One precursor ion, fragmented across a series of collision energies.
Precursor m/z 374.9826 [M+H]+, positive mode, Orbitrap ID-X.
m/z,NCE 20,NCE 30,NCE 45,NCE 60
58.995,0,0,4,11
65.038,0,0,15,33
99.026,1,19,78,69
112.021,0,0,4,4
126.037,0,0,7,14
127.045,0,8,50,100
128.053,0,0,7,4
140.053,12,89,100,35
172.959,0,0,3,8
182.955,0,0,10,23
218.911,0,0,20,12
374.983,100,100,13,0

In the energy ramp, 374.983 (C13H16BrN2O2S2+) starts as the base peak and 127.045 (C6H9NS+) ends as it.
Label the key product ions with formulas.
218.911 C6H4BrO2S+, 140.053 C7H10NS+, 127.045 C6H9NS+, 126.037 C6H8NS+, 99.026 C5H7S+
Which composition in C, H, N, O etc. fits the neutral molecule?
C13H15BrN2O2S2
What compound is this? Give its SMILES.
Cc1nc(C)c(CCNS(=O)(=O)c2ccc(Br)cc2)s1
